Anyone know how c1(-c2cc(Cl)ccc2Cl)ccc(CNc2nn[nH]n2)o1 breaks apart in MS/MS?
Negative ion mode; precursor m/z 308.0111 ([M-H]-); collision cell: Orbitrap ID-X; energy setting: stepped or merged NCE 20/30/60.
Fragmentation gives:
'41.0028','39'; '41.0140','42'; '42.0093','195';
'83.0231','422' CHN5-; '119.0244','69'; '168.9610','57';
'210.9714','35' C10H5Cl2O-; '224.9869','54'; '229.0165','157';
'264.9931','768'; '308.0104','999' C12H8Cl2N5O-
